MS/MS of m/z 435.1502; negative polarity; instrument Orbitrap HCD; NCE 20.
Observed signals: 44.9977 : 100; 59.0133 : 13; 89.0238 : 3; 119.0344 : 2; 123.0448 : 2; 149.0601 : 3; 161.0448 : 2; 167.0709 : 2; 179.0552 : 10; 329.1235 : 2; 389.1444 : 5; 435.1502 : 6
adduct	[M+HCOO]-
neutral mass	390.1526
precursor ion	C18H27O12-
fragments	179.0552 C6H11O6-, 59.0133 C2H3O2-, 44.9977 CHO2-
diagnostic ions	59.0133 = acetate or sugar cross-ring ion
formula	C17H26O10
rdbe	5
class	Lipids and lipid-like molecules > Prenol lipids
np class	Terpenoids / Monoterpenoids
groups	ester; alcohol; glycoside
name	reptoside
smiles	OC1C(OC2OC=CC3(O)CCC(C)(OC(C)=O)C23)OC(CO)C(O)C1O
